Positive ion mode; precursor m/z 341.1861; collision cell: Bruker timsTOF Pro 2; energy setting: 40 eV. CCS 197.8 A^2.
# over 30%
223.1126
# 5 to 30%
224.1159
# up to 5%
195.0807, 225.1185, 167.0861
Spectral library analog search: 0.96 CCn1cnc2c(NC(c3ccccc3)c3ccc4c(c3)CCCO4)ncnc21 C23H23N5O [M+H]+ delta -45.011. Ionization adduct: [M+H]+. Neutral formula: C20H24N2O3. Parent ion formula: C20H25N2O3+. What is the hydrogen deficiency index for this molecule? 10. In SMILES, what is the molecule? COCC(N)C(=O)NCc1ccc(-c2ccc3c(c2)CC(C)O3)cc1.
